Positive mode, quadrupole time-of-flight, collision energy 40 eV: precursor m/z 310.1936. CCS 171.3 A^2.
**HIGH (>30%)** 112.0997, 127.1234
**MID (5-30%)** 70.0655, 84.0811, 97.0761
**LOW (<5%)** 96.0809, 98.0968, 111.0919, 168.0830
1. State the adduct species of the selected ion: [M+H]+
2. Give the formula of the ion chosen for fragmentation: C16H25FN3O2+
3. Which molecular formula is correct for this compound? C16H24FN3O2
4. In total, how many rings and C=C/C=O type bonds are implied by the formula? 6
5. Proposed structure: CC1CN(C)CCN1CC(=O)NCCOc1cccc(F)c1
